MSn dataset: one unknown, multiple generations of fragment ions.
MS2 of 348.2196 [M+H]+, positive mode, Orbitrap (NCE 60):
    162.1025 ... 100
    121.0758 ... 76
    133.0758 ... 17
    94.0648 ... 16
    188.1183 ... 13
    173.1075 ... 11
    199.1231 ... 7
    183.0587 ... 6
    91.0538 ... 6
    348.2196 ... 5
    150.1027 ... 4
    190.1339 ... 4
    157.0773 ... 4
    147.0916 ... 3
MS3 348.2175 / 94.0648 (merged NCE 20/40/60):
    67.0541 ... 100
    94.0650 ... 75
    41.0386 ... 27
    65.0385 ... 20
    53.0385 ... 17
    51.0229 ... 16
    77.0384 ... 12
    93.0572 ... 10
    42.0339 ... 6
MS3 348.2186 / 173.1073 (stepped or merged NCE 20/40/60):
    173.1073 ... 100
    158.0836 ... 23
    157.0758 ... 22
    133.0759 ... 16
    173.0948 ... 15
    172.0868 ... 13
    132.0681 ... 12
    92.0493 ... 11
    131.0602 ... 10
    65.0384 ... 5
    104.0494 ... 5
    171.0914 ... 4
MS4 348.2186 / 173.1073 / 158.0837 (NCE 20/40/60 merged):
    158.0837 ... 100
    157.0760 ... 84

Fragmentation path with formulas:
C21H26N5+, minus C10H13N3 gives C11H13N2+, minus CH3 gives C10H10N2+
{"formula": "C21H25N5", "smiles": "Cc1nc2c(c(N3CC(n4c(C(C)C)nc5ccccc54)C3)n1)CCC2"}
